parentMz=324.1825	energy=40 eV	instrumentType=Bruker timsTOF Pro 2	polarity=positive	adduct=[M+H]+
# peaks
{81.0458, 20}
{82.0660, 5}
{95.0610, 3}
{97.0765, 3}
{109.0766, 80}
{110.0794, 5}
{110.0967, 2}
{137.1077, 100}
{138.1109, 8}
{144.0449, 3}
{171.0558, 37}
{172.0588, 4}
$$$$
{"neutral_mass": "323.1746", "formula": "C18H21N5O", "groups": "amide; benzene ring; pyrazole", "smiles": "CCC(NC(=O)c1c[nH]nc1-c1ccccc1)c1cnn(CC)c1"}
